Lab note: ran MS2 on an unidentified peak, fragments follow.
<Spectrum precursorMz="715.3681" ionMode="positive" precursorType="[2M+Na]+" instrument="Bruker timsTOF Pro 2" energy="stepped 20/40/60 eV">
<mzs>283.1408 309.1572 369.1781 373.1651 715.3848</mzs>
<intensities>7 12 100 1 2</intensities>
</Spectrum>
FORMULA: C19H26N2O4
SMILES: CC(CC(=O)O)N1CCN(C(=O)c2cccc3c2OCC3(C)C)CC1
